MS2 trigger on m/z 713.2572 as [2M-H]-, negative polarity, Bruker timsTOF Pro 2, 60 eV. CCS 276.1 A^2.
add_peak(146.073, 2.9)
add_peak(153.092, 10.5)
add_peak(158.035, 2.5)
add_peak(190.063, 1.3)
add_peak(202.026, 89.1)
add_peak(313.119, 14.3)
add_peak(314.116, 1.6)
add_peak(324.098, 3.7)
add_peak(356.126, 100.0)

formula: C18H19N3O5
rdbe: 11
smiles: COC(=O)C1(C(=O)Nc2cccc(-c3noc(=O)[nH]3)c2)CC2(CCC2)C1
